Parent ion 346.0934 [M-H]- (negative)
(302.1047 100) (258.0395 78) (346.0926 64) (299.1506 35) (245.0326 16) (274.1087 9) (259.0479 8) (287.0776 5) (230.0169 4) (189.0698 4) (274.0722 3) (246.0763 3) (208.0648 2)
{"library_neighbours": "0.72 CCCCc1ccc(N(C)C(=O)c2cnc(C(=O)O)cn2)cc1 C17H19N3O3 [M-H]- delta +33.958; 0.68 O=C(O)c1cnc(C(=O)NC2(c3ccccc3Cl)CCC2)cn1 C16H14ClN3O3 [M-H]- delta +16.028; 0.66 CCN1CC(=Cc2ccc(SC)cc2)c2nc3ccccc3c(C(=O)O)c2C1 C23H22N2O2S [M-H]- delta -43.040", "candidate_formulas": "C17H17NO7 (+0.5 ppm), C14H18FNO8 (-2.8 ppm), C8H16F3N7O3S (+5.6 ppm), C11H22ClNO9 (+6.8 ppm), C14H21NO7S (-9.2 ppm); 79 CHNOPSFCl formulas within 10 ppm", "formula": "C17H17NO7", "fragments": "302.1047 C16H16NO5-; 274.1087 C15H16NO4-; 258.0395 C13H8NO5-", "smiles": "COc1cc(C(=O)NCc2cc(C(=O)O)c(C)o2)cc2c1OCCO2", "instrument": "Bruker timsTOF Pro 2", "collision_energy": "20 eV", "ccs": "194.3"}
